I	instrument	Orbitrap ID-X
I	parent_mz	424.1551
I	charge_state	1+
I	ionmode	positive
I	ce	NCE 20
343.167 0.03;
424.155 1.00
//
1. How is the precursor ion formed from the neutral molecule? [M+H]+
2. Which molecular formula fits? C20H21N7O2S
3. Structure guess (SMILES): Cc1ccc(Nc2nccc(N(C)c3ccc4c(C)[nH]nc4c3)n2)cc1S(N)(=O)=O
4. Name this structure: VEGFR-2-IN-6
